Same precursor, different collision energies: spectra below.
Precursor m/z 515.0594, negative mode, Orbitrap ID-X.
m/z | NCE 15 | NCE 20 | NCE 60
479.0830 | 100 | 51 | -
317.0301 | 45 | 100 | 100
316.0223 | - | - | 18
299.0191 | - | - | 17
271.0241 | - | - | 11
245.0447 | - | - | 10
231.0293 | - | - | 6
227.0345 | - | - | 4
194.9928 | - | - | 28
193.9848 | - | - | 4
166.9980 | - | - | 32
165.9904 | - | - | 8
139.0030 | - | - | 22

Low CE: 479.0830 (C21H19O13-) most intense. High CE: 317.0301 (C15H9O8-) most intense.
1. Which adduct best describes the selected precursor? [M+Cl]-
2. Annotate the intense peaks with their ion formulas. 479.0830 C21H19O13-, 317.0301 C15H9O8-, 316.0223 C15H8O8-, 299.0191 C15H7O7-, 271.0241 C14H7O6-
3. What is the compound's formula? C21H20O13
4. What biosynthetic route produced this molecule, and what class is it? Shikimates and Phenylpropanoids > Flavonoids > Flavonols
5. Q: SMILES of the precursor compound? O=c1c(O)c(-c2ccc(O)c(O)c2)oc2c(OC3OC(CO)C(O)C(O)C3O)c(O)cc(O)c12
6. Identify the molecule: Gossypin
7. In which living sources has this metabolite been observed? Phedimus kamtschaticus
